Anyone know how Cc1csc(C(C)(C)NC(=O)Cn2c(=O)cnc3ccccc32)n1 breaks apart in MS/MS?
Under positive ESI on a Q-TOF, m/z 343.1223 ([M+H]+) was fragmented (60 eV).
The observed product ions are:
weak [up to 5%] | 159.0553 [C9H7N2O+]	104.0499	77.0402 [C6H5+]
medium [5 to 30%] | 112.0223	100.0222 [C4H6NS+]	73.0119
strong [over 30%] | 140.0534 [C7H10NS+]	131.0611 [C8H7N2+]
